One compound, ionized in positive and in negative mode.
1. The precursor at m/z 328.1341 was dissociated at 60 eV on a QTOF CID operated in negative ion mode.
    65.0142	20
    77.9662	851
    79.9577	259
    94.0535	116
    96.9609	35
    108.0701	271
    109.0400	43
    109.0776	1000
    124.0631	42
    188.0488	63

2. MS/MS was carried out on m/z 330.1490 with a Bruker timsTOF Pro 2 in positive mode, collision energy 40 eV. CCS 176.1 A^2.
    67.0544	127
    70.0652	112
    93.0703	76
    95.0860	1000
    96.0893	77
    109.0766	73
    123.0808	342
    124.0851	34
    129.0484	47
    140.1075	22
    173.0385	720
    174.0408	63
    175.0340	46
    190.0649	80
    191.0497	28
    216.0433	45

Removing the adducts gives 329.1414 from 328.1341 as [M-H]-; 329.1417 from 330.1490 as [M+H]+.
{"formula": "C14H23N3O4S", "fragments": "from the [M-H]- precursor, 109.0776 C6H9N2-, 108.0701 C6H8N2-, 94.0535 C5H6N2-, 79.9577 O3S-, 77.9662 NO2S-", "smiles": "O=S(=O)(NC1CCCCCC1C(=O)O)c1c[nH]c(C(C)C)n1"}
